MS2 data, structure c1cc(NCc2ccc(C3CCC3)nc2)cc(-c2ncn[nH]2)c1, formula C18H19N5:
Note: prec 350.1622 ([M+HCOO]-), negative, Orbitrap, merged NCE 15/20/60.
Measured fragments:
   ProductMz    rel_int %
-------------------------
     131.048            6
     158.059           94
     159.067            4
     276.125            3
     304.157          100
